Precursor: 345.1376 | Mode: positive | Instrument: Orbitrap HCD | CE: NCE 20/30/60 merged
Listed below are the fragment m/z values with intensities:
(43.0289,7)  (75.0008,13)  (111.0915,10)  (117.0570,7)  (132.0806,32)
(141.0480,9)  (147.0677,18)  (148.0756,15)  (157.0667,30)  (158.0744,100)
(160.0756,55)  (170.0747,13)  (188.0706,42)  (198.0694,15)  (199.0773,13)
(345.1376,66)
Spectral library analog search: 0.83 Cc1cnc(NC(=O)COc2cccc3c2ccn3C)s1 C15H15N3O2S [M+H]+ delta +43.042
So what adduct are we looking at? [M+H]+
Which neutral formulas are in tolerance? C17H20N4O2S (-1.1 ppm), C12H21ClN8S (+1.4 ppm), C12H23F2N2O5P (-2.7 ppm), C25H16N2 (-3.0 ppm), C11H26Cl2N6S (-3.9 ppm); 32 CHNOPSFCl formulas within 5 ppm
Elemental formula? C17H20N4O2S
Fragmentation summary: 188.0706 C11H10NO2+; 160.0756 C10H10NO+; 158.0744 C6H12N3S+; 157.0667 C6H11N3S+; 132.0806 C9H10N+
Propose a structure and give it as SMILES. CC(C)Cc1nnc(NC(=O)COc2cccc3c2ccn3C)s1
Compound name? N-(5-isobutyl-1,3,4-thiadiazol-2-yl)-2-[(1-methyl-1H-indol-4-yl)oxy]acetamide
